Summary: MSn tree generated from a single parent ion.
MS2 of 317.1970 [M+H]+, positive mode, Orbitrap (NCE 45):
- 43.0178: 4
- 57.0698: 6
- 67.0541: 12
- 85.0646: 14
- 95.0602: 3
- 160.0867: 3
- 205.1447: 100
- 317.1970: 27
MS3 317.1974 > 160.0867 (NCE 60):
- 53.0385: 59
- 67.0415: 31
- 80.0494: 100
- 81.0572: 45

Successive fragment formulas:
C17H25N4O2+ -(C8H15NO2)-> C9H10N3+
formula: C17H24N4O2
smiles: Cc1ccc(N2CC3CN(C(=O)C4CCOCC4)CC3C2)nn1
